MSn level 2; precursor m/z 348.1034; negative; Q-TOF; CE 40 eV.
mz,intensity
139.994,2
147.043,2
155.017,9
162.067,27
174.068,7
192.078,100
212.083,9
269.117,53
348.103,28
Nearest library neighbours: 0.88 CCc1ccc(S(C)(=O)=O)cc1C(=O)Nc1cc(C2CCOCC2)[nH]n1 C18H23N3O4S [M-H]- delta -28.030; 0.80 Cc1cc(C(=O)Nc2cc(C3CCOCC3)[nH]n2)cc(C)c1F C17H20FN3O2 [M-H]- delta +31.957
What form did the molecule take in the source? [M-H]-
Monoisotopic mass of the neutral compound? 349.1096
Candidate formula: C16H19N3O4S
Note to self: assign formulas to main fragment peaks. 269.117 C15H15N3O2-, 212.083 C12H10N3O-, 192.078 C9H10N3O2-, 162.067 C8H8N3O-, 155.017 C7H7O2S-
What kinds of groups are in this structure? amide, sulfone, benzene ring, pyrazole
Structure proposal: CS(=O)(=O)c1ccc(C(=O)Nc2cc(C3CCOCC3)[nH]n2)cc1
